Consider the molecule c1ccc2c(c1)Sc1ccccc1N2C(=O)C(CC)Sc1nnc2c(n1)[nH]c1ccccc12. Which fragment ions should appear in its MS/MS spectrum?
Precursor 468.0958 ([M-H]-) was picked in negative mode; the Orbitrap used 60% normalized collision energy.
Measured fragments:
#1 m/z: 142.0407 | I: 100
#2 m/z: 198.0377 | I: 47 (C12H8NS-)
#3 m/z: 166.0659 | I: 30 (C12H8N-)
#4 m/z: 197.0300 | I: 11 (C12H7NS-)
#5 m/z: 101.0063 | I: 4 (C4H5OS-)
#6 m/z: 172.0098 | I: 3
#7 m/z: 201.0234 | I: 2 (C9H5N4S-)
